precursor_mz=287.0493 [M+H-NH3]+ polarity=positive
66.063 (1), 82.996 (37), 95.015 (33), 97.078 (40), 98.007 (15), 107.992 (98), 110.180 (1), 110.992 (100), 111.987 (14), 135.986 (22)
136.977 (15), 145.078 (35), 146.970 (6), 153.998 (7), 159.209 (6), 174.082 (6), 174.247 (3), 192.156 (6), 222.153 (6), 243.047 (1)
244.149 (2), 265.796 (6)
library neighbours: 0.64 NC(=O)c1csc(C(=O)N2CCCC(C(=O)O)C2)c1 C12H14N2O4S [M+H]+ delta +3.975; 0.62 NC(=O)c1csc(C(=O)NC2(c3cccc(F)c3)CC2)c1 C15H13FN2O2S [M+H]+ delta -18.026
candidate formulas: C9H8F3N7O2 (-1.9 ppm), C14H13N3O3S (+2.7 ppm), C13H18ClNO3S (-3.4 ppm), C16H14ClNO3 (+7.8 ppm); 52 CHNOPSFCl formulas within 10 ppm
formula: C14H13N3O3S
rdbe: 10
smiles: C(NC(=O)c1cc(C(N)=O)cs1)(C(N)=O)c1ccccc1
instrument: Bruker timsTOF Pro 2
collision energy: 60 eV
ccs: 171.8
